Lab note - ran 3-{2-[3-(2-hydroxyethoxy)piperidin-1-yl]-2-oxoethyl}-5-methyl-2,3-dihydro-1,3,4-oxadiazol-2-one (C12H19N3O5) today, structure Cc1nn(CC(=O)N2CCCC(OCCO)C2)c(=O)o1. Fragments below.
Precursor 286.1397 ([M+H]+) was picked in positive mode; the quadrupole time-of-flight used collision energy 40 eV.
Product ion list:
MZ	I
69.044	4
82.065	11
84.081	100
96.081	36
98.072	4
109.040	3
110.060	10
111.092	4
113.035	50
137.072	26
139.087	4
180.114	4
